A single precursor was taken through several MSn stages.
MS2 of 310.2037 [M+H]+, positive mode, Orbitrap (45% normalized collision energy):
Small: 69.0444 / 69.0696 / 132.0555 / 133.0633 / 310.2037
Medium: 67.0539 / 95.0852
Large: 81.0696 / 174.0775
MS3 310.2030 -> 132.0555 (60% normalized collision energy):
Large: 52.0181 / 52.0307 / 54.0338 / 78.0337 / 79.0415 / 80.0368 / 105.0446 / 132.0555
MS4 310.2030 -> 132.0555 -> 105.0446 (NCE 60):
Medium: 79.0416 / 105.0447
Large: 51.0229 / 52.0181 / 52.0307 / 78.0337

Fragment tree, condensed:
C18H24N5+ -(C11H18N2)-> C7H6N3+ -(CHN)-> C6H5N2+
1. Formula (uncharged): C18H23N5
2. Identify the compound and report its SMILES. c1cnc(-c2ccnc(NC3CCC4CCCCC4C3)n2)cn1
